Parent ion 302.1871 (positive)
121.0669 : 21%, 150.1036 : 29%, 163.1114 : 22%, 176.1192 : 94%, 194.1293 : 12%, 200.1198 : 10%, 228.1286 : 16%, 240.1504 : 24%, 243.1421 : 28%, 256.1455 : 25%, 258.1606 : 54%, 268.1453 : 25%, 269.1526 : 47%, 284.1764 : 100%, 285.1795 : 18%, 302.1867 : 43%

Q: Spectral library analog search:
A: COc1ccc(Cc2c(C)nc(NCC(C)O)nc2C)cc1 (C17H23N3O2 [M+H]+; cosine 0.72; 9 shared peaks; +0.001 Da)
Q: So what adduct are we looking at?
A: [M+H]+
Q: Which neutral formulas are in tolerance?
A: C10H23N9S (+0.4 ppm), C17H23N3O2 (+2.6 ppm), C11H25F2N3O4 (-4.9 ppm), C10H20FN9O (+7.8 ppm), C12H21F2N7 (-9.4 ppm); 15 CHNOPSFCl formulas within 10 ppm
Q: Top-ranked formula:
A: C17H23N3O2
Q: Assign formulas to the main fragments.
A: 284.1764 C17H22N3O+; 258.1606 C15H20N3O+; 176.1192 C10H14N3+
Q: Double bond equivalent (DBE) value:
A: 8
Q: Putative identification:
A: 2-({5-[(4-methoxyphenyl)methyl]-4,6-dimethylpyrimidin-2-yl}(methyl)amino)ethan-1-ol
Q: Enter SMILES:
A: COc1ccc(Cc2c(C)nc(N(C)CCO)nc2C)cc1
Q: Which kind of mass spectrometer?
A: Bruker timsTOF Pro 2
Q: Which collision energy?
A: 40 eV
Q: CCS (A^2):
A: 176.3
